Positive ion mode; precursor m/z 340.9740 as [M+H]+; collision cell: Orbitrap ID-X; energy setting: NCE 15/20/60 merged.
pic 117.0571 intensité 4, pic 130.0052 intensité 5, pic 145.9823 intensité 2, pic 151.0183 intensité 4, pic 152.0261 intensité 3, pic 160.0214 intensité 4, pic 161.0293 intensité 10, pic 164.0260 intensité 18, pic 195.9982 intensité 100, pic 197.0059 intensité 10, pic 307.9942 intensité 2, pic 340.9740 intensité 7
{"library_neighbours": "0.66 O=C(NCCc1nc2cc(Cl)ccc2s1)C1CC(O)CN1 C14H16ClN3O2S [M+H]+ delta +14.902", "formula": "C14H10Cl2N2S2", "smiles": "Clc1ccc(SCC#CCSc2ccc(Cl)cn2)nc1"}
